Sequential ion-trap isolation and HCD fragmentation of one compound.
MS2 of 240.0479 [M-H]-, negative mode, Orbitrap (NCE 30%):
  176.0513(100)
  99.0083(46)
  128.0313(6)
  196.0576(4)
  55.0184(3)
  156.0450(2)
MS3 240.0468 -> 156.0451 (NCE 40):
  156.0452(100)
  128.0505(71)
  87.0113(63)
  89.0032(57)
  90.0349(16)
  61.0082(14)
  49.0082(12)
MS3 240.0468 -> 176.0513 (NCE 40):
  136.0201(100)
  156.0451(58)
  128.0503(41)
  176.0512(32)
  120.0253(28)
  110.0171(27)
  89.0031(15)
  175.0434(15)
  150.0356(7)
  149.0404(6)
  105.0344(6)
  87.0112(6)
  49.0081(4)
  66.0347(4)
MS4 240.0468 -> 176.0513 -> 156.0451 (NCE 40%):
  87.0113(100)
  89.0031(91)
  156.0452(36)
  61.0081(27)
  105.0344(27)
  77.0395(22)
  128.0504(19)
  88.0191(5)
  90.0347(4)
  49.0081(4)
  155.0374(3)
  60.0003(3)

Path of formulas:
C11H8F2NO3- -(CH2F2O2)-> C10H6NO-
C11H8F2NO3- -(CHFO2)-> C10H7FNO- -(FH)-> C10H6NO-
Formula: C11H9F2NO3
Which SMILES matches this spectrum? O=C(O)C1CC(=O)N(c2ccc(F)cc2F)C1
